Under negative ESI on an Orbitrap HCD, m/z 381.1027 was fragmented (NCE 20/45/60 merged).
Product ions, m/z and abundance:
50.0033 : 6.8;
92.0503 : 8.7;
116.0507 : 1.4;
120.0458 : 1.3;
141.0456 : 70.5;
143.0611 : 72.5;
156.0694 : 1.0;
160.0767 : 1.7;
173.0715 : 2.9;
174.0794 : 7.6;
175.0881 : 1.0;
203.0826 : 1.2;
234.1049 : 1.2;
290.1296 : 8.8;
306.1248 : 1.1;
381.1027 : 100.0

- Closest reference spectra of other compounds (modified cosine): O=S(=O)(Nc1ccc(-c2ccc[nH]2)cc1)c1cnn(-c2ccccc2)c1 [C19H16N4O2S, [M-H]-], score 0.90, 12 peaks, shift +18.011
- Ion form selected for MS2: [M-H]-
- Neutral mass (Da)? 382.1100
- Chemical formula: C19H18N4O3S
- Substructure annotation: lactam, aniline nitrogen, sulfonamide, benzene ring, pyrazole
- In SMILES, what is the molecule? c1(-n2cc(S(=O)(=O)Nc3ccc4c(c3)CCCC(=O)N4)cn2)ccccc1
